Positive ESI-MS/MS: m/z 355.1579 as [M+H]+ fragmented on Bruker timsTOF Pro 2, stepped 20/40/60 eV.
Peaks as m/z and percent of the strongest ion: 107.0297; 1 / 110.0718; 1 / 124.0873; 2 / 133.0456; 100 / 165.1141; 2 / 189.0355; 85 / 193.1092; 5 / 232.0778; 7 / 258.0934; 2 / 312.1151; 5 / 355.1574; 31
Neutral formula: C19H19FN4O2. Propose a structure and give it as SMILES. n1(C)cc(N2CCN(C(=O)c3ccc(-c4ccc(F)cc4)o3)CC2)cn1.
